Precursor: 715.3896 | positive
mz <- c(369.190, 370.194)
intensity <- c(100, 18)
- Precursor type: [2M+Na]+
- Assigned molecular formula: C18H26N4O3
- Instrument: Bruker timsTOF Pro 2
- CE: 40 eV
- CCS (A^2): 271.1
